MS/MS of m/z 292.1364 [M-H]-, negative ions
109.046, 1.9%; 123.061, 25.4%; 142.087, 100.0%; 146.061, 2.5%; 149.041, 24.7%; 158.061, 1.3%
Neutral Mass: 293.1427
Formula: C16H20FNO3
Precursor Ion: C16H19FNO3-
Fragments: 149.041 C9H6FO-, 142.087 C7H12NO2-, 123.061 C8H8F-
Smiles: Cc1ccc(F)c(CC(=O)N2CCC(CC(=O)O)CC2)c1
Name: 2-{1-[2-(2-fluoro-5-methylphenyl)acetyl]piperidin-4-yl}acetic acid
Instrument: Bruker timsTOF Pro 2
Collision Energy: 40 eV
Ccs: 169.6
